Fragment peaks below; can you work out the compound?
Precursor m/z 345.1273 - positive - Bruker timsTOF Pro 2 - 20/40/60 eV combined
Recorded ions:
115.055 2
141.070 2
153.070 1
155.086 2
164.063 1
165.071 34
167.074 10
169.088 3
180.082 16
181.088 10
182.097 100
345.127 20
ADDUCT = [M+H]+
NEUTRAL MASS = 344.1195
PRECURSOR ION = C18H21N2O3S+
FORMULA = C18H20N2O3S
GROUPS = amide, aniline nitrogen, benzene ring
SMILES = O=C(CNc1ccccc1-c1ccccc1)NC1CCS(=O)(=O)C1
NAME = 2-({[1,1'-biphenyl]-2-yl}amino)-N-(1,1-dioxo-1lambda6-thiolan-3-yl)acetamide
